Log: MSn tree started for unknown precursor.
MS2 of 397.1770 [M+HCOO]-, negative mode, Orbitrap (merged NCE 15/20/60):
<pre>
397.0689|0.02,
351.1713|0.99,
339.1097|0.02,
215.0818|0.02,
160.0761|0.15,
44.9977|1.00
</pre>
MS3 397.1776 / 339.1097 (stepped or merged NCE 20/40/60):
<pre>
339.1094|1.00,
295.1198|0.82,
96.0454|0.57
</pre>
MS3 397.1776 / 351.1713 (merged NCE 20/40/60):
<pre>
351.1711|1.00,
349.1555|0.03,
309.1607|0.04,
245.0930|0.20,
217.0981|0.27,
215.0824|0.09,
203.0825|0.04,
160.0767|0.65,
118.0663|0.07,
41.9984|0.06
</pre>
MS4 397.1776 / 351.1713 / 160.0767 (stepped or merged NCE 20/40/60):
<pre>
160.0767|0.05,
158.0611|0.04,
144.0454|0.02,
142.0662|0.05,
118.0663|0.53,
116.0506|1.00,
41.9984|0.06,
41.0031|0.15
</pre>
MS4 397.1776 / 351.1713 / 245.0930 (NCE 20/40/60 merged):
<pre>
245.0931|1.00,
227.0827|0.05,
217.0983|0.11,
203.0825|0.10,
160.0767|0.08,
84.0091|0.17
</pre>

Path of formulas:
C22H25N2O5-, minus CH2O2 gives C21H23N2O3-, minus C11H13NO2 gives C10H10NO-
C22H25N2O5-, minus CH2O2 gives C21H23N2O3-, minus C8H10 gives C13H13N2O3-
Suggest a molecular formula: C21H24N2O3
Can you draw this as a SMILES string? c12cc(C(=O)NCC(O)c3cc(C)cc(C)c3)ccc1N(C(C)=O)CC2
